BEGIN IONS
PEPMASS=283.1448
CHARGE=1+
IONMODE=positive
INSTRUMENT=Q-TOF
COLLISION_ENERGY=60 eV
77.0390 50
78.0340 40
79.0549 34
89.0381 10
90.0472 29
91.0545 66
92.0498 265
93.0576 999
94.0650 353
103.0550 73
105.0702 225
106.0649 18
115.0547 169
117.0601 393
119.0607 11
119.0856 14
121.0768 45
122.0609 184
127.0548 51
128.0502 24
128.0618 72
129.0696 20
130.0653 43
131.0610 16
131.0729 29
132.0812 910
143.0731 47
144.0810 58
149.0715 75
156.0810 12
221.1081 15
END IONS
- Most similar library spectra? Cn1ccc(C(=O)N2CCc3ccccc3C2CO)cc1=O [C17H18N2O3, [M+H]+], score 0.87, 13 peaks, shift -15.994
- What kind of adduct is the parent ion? [M+H]+
- Candidate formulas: C17H18N2O2 (+2.5 ppm), C7H19FN8OS (-4.0 ppm), C11H20F2N2O4 (-5.6 ppm), C12H18F4N2O (+7.1 ppm), C10H23FN4S2 (+9.6 ppm); 22 CHNOPSFCl formulas within 10 ppm
- What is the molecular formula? C17H18N2O2
- Suggested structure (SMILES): c1ccc2c(c1)CCN(C(=O)c1cncc(C)c1)C2CO
